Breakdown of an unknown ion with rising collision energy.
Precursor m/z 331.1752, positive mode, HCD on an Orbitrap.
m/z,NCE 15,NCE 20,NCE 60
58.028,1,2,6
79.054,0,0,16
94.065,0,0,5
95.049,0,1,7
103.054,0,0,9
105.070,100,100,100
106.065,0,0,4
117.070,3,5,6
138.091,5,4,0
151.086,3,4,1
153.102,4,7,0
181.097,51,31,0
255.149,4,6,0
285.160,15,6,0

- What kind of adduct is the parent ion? [M+H]+
- Best-fit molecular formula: C17H22N4O3
- Structure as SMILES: CC(NC(=O)Cn1cc(C2(O)CCOCC2)nn1)c1ccccc1
